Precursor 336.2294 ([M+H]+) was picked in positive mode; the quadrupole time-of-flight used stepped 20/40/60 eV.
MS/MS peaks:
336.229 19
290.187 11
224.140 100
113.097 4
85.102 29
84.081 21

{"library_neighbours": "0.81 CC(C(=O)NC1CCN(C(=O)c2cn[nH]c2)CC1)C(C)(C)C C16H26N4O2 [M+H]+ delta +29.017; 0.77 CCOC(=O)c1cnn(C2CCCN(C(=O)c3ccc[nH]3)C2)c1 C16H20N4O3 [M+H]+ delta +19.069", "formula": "C18H29N3O3", "rdbe": "6", "smiles": "CCOC(=O)c1cnn(C2CCN(C(=O)C(C)C(C)(C)C)CC2)c1", "name": "ethyl 1-[1-(2,3,3-trimethylbutanoyl)piperidin-4-yl]-1H-pyrazole-4-carboxylate"}
